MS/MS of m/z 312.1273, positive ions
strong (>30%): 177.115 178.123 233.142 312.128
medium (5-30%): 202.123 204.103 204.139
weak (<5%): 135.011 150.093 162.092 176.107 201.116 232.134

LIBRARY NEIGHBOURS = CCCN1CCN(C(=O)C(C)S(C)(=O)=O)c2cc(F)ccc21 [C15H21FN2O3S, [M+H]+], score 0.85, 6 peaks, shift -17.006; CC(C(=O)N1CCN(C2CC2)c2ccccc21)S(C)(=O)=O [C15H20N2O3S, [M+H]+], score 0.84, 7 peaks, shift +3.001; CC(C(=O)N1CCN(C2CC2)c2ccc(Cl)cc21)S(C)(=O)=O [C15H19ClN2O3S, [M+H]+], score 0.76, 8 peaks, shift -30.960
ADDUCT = [M+H]+
FORMULA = C15H21NO4S
PRECURSOR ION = C15H22NO4S+
FRAGMENTS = 233.142 C14H19NO2+, 204.139 C13H18NO+, 204.103 C12H14NO2+, 202.123 C13H16NO+, 178.123 C11H16NO+, 177.115 C11H15NO+, 162.092 C10H12NO+, 135.011 C4H7O3S+
SMILES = COc1ccc(C)c2c1N(C(=O)C(C)S(C)(=O)=O)CCC2
INSTRUMENT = Bruker timsTOF Pro 2
COLLISION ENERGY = 20 eV
CCS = 163.5
